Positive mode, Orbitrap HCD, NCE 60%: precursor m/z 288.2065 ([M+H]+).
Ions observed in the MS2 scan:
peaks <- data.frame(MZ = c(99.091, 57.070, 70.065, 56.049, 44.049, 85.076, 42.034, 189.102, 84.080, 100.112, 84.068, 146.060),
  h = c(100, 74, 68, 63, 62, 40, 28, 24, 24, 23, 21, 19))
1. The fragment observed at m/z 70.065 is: C4H8N+
2. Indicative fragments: 57.070 = butyl cation
3. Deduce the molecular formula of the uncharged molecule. C17H25N3O
4. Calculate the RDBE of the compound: 7
5. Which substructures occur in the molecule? tertiary amine, nitrile, benzene ring, piperazine
6. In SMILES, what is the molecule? CC(C)CN1CCN(CCOc2cccc(C#N)c2)CC1
